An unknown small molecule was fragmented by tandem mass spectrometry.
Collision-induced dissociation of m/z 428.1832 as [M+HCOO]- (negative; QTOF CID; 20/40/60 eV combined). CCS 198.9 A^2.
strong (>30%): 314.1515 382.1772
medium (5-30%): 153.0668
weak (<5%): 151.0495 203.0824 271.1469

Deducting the [M+HCOO]- adduct from the precursor gives 428.1832 - 44.9982 = 383.1850 Da.
Accurate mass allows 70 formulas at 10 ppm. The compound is C21H25N3O4 (+1.3 ppm, 11 rings plus double bonds).
Working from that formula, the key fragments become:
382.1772 C21H24N3O4-, loss of formic acid from the adduct (CH2O2)
314.1515 C17H20N3O3-, loss of C5H6O3
203.0824 C11H11N2O2-, loss of C11H15NO4
153.0668 C7H9N2O2-, loss of C15H17NO4
Fragment-to-structure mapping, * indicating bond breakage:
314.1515 *C(=O)N1CCCCC1C(=O)NCc1cccc(C(=O)NCC)c1
203.0824 *C(=O)NCc1cccc(C(=O)NCC)c1
153.0668 *NC(=O)C1CCCCN1C(*)=O
Correct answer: C(C)NC(=O)c1cccc(CNC(=O)C2CCCCN2C(=O)c2ccco2)c1 with formula C21H25N3O4
